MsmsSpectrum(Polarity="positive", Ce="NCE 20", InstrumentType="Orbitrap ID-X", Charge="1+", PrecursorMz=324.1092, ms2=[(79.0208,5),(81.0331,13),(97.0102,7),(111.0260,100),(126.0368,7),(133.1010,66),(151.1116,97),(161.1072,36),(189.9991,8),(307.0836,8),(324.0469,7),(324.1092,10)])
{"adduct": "[M+H]+", "neutral_mass": "323.1014", "fragments": "189.9991 C6H8NO2S2+; 133.1010 C10H13+; 111.0260 C6H7S+", "formula": "C16H21NO2S2", "smiles": "Cc1cc(C)c(C)c(S(=O)(=O)NCCc2ccsc2)c1C"}
